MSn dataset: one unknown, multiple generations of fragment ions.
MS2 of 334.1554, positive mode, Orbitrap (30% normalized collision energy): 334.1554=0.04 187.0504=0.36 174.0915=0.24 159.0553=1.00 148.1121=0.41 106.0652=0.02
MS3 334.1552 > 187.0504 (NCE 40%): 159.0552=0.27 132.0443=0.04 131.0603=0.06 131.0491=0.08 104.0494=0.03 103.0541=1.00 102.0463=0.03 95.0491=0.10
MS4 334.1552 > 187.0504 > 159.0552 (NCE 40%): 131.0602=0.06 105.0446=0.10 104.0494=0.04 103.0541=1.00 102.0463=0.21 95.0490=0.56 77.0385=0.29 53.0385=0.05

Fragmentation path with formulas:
C20H20N3O2+ -(C10H13N)-> C10H7N2O2+ -(CO)-> C9H7N2O+
{"adduct": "[M+H]+", "formula": "C20H19N3O2", "smiles": "CC1Cc2ccccc2N(C(=O)Cc2n[nH]c(=O)c3ccccc23)C1"}
